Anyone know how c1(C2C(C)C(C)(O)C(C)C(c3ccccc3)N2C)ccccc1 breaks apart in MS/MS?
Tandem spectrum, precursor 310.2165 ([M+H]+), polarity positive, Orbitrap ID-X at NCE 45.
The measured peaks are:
mz  Int.  assignment
43.018  0.15  C2H3O+
91.054  0.14  C7H7+
105.069  0.06  C8H9+
117.069  0.08  C9H9+
119.085  0.03  C9H11+
120.080  1.00  C8H10N+
131.085  0.05  C10H11+
143.085  0.03  C11H11+
145.101  0.04  C11H13+
148.112  0.10  C10H14N+
161.096  0.03  C11H13O+
310.217  0.26  C21H28NO+
